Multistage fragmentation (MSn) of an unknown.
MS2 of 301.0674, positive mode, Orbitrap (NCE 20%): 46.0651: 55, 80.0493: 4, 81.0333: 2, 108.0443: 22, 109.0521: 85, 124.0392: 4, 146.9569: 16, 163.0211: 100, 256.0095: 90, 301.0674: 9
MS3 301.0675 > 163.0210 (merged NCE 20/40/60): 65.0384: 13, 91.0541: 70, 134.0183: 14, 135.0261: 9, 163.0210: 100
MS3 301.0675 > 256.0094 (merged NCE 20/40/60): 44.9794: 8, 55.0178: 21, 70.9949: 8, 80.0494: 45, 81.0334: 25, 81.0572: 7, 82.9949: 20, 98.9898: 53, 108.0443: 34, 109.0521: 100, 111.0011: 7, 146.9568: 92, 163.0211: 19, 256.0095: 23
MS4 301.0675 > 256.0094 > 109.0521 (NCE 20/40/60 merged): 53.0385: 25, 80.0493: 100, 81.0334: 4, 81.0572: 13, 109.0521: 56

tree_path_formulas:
C12H17N2O3S2+ -(C2H7N)-> C10H10NO3S2+ -(C4H3O2S2)-> C6H7NO+
- What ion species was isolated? [M+H]+
- Formula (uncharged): C12H16N2O3S2
- SMILES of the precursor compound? CN(C)C(CNS(=O)(=O)c1cccs1)c1ccco1
